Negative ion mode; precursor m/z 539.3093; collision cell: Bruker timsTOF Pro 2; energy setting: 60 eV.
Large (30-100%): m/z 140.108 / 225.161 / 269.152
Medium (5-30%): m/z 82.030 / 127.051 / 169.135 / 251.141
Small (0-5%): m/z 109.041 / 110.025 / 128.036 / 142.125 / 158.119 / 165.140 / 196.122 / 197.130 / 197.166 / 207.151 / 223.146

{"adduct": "[2M-H]-", "formula": "C13H22N2O4", "fragments": "269.152 C13H21N2O4-, 251.141 C13H19N2O3-, 225.161 C12H21N2O2-, 169.135 C9H17N2O-, 165.140 C10H17N2-, 140.108 C8H14NO-, 127.051 C5H7N2O2-, 82.030 C4H4NO-", "smiles": "CC(C)CC(CNC(=O)C1CCC(=O)N1)CC(=O)O"}
